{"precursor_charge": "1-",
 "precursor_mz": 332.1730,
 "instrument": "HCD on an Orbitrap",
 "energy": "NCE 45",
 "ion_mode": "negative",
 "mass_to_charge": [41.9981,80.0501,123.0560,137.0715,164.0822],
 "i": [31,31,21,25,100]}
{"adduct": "[M-H]-", "neutral_mass": "333.1801", "formula": "C16H23N5O3", "fragments": "164.0822 C8H10N3O-; 80.0501 C5H6N-; 41.9981 CNO-", "diagnostic_ions": "41.9981 = cyanate", "rdbe": "8", "smiles": "CC1=NNC(=O)C1CCNC(=O)c1nn(C)c2c1CC(C)OC2C"}
